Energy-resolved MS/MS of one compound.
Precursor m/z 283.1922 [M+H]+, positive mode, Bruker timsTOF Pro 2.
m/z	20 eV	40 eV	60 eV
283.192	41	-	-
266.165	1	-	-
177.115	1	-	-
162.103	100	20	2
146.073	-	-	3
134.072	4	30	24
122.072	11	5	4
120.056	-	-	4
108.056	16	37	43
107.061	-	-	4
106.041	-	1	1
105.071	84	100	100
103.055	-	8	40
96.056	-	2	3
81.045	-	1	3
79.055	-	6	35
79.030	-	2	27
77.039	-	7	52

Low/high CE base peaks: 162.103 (C9H12N3+) / 105.071 (C8H9+).
Annotated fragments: 162.103 C9H12N3+, 134.072 C7H8N3+, 122.072 C6H8N3+, 108.056 C5H6N3+, 105.071 C8H9+, 103.055 C8H7+, 79.055 C6H7+, 79.030 C4H3N2+
From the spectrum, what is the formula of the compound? C17H22N4
Structure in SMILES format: Cc1ccccc1CNC1CCN(c2ncccn2)CC1
Common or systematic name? N-[(2-methylphenyl)methyl]-1-(pyrimidin-2-yl)piperidin-4-amine
